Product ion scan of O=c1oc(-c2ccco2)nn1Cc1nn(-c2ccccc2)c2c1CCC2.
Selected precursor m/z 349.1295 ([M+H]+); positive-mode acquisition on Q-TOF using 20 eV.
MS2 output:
TALL [> 30 %]	197.108 [C13H13N2+]	349.130 [C19H17N4O3+]
MEDIUM [5–30 %]	277.145	305.140 [C18H17N4O+]
SHORT [≤ 5 %]	212.119
